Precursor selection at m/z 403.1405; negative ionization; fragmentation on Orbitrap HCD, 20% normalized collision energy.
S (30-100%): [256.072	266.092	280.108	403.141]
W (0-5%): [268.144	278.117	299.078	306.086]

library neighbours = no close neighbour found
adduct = [M-H]-
neutral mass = 404.1485
formula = C22H20N4O4
groups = amide; benzene ring; pyridine; furan; pyrimidine
smiles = O=C(Cn1c(=O)n(CCc2ccccc2)c(=O)c2ncccc21)NCc1ccco1
